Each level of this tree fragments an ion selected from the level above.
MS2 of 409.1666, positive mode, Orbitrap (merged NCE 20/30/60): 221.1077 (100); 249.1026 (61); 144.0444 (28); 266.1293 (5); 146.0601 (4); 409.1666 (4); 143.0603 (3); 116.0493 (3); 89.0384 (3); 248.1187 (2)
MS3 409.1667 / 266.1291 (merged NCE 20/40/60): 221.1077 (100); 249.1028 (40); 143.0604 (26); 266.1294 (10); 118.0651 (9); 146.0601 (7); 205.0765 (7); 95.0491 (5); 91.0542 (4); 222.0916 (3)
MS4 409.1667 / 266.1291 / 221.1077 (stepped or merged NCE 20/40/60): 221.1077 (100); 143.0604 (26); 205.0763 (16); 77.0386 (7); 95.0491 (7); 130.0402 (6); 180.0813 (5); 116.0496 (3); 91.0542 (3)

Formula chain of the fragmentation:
C25H21N4O2+, minus C9H5NO gives C16H16N3O+, minus CH3NO gives C15H13N2+
How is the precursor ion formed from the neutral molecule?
[M+H]+
Elemental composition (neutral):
C25H20N4O2
Structure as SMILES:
CN1C(=O)C(NC(=O)c2cc3ccccc3[nH]2)N=C(c2ccccc2)c2ccccc21
Substance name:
Devazepide
